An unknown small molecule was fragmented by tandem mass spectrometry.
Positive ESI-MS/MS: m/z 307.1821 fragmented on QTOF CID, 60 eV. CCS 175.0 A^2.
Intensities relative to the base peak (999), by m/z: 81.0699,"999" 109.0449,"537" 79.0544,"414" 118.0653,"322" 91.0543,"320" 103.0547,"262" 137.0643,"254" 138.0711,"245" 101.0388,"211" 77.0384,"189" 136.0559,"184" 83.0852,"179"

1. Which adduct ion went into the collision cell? [M+H]+
2. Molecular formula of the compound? C17H23FN2O2
3. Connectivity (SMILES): NC1CCCC(C(=O)N2CCOC(c3ccccc3F)C2)C1
